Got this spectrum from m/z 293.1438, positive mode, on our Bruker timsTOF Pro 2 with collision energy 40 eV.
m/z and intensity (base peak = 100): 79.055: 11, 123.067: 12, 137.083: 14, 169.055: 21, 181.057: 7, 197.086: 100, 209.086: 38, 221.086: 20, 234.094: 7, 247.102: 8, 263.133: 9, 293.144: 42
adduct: [M+H]+
formula: C14H20N4OS
smiles: OCC1C2CN(c3cc(N4CCSCC4)ncn3)CC12
name: [(1R,5S,6R)-3-[6-(thiomorpholin-4-yl)pyrimidin-4-yl]-3-azabicyclo[3.1.0]hexan-6-yl]methanol
